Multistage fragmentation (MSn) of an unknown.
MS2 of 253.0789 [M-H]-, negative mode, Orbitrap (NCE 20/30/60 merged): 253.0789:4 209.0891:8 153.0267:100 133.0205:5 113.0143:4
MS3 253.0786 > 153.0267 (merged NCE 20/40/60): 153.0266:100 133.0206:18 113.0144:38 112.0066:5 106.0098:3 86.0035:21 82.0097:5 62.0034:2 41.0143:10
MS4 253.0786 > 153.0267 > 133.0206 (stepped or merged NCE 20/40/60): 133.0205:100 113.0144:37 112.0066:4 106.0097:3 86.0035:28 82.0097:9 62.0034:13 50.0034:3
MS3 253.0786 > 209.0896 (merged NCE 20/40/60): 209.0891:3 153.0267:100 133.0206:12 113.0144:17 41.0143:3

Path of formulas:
C12H11F2N2O2- -(C5H8O2)-> C7H3F2N2- -(FH)-> C7H2FN2-
C12H11F2N2O2- -(CO2)-> C11H11F2N2-
- Suggest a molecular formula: C12H12F2N2O2
- Annotated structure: CC(C)C(C(=O)O)n1cnc2cc(F)c(F)cc21
